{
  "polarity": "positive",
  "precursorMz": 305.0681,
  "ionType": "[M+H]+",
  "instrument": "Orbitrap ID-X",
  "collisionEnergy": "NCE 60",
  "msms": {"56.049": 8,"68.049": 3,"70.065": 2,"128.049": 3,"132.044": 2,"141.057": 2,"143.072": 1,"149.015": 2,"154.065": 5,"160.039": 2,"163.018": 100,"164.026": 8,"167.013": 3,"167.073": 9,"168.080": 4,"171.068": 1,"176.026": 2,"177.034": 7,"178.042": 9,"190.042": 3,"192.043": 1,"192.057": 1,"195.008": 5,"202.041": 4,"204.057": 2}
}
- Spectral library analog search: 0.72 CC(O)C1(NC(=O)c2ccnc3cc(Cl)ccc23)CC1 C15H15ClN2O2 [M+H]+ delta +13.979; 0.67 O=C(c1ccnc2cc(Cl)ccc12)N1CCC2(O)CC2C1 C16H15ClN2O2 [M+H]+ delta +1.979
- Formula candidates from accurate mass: C15H13ClN2O3 (-2.1 ppm), C8H10ClFN8O2 (+2.9 ppm), C7H15Cl2FN6O2 (-3.1 ppm), C15H16Cl2F2 (+3.7 ppm), C9H16F3N2O2PS (-4.6 ppm); 32 CHNOPSFCl formulas within 5 ppm
- Determine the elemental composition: C15H13ClN2O3
- Which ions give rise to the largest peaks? 164.026 C9H7ClN+; 128.049 C9H6N+; 56.049 C3H6N+
- Resolved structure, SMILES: C(C(=O)O)N(C(=O)c1ccnc2cc(Cl)ccc12)C1CC1
